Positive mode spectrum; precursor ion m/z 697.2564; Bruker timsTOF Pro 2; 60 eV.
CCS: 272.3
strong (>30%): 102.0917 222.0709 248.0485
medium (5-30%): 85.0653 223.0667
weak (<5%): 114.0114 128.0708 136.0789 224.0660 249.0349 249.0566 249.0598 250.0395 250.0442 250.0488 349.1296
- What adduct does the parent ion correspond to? [2M+H]+
- MolecularFormula: C16H20N4O3S
- Top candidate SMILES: COc1cccc(Cc2nnc(NC(=O)NCC3CCCO3)s2)c1
